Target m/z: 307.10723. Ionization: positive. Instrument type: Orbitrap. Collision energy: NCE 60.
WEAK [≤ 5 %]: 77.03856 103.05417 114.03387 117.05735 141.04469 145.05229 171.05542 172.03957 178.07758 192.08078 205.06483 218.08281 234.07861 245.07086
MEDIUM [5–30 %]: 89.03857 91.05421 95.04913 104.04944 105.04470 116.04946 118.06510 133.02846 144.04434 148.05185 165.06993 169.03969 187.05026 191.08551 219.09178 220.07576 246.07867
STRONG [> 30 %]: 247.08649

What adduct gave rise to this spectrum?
[M+H]+
What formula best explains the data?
C18H14N2O3
Candidate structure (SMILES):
COC(=O)Cn1nc(-c2ccccc2)c2oc3ccccc3c21
Which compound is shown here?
methyl (3-phenyl-1H-[1]benzofuro[3,2-c]pyrazol-1-yl)acetate
